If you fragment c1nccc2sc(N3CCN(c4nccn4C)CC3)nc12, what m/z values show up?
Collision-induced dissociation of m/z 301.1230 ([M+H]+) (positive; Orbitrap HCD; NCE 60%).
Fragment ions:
204.0592 (rel. 17.6) = C10H10N3S+;
178.0435 (rel. 47.0) = C8H8N3S+;
151.0325 (rel. 28.7);
150.1027 (rel. 26.3) = C8H12N3+;
137.0169 (rel. 8.5) = C6H5N2S+;
124.0870 (rel. 100.0) = C6H10N3+;
122.0713 (rel. 10.0) = C6H8N3+;
96.0557 (rel. 5.0) = C4H6N3+;
83.0604 (rel. 13.4) = C4H7N2+;
79.0212 (rel. 4.5);
56.0495 (rel. 6.8) = C3H6N+;
42.0339 (rel. 3.8) = C2H4N+
